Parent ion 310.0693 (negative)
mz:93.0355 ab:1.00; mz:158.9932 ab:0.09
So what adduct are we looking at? [M-H]-. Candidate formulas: C13H17N3O2S2 (+1.1 ppm), C8H17F4N3OS2 (+5.3 ppm), C11H14N5O4P (-5.7 ppm); 61 CHNOPSFCl formulas within 10 ppm. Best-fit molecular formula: C13H17N3O2S2. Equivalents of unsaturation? 7. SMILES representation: CCNc1nnc(SCC(O)COc2ccccc2)s1. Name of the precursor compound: 1-{[5-(ethylamino)-1,3,4-thiadiazol-2-yl]sulfanyl}-3-phenoxypropan-2-ol. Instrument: Bruker timsTOF Pro 2. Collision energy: 60 eV. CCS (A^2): 174.2.
